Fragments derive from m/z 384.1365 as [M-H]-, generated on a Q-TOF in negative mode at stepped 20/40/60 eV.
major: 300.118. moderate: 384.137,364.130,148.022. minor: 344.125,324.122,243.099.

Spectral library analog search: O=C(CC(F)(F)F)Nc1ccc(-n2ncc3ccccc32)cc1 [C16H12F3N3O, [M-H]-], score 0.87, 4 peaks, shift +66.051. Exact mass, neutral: 385.1436. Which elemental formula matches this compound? C18H22F3N3OS. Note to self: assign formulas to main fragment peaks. 364.130 C18H20F2N3OS-; 344.125 C18H19FN3OS-; 300.118 C16H18N3OS-; 148.022 C8H6NS-. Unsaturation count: 8. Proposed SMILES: Cc1ccc2sc(CN3CCCC(CNC(=O)CC(F)(F)F)C3)nc2c1.
